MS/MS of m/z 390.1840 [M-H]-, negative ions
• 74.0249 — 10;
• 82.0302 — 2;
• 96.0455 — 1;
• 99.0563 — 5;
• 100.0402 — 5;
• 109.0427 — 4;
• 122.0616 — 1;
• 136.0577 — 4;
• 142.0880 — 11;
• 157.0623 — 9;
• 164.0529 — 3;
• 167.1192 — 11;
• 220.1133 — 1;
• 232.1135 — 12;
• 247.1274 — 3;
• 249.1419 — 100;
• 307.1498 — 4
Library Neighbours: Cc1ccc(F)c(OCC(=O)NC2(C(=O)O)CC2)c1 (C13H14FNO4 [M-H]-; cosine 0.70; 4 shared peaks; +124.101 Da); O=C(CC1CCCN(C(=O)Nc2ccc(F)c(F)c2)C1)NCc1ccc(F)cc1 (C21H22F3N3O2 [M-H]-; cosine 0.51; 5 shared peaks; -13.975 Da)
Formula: C20H26FN3O4
Smiles: C(=O)(CN1CCOCC1=O)N1CCC(C(=O)NCc2ccc(C)c(F)c2)CC1
Instrument: Bruker timsTOF Pro 2
Collision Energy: 40 eV
Ccs: 197.0
